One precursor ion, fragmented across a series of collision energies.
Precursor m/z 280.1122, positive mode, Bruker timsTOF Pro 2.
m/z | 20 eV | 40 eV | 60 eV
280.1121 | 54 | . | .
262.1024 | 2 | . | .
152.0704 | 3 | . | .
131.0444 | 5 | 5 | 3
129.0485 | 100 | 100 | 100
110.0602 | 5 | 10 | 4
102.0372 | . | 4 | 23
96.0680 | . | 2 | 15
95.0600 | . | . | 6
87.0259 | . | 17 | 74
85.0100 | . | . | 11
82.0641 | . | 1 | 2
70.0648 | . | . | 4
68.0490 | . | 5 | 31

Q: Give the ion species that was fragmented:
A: [M+H]+
Q: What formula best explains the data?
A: C13H17N3O2S
Q: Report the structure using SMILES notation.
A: Cc1onc(C)c1CCC(=O)Nc1nc(C)c(C)s1
